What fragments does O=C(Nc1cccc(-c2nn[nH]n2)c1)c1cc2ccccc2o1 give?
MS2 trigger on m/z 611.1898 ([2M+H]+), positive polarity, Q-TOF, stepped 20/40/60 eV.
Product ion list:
MZ,RA,Ion
117.044,6,
119.050,9,C8H7O+
132.054,4,
145.029,39,C9H5O2+
147.066,9,C7H7N4+
160.050,13,
278.092,54,
306.099,100,C16H12N5O2+
611.187,6,
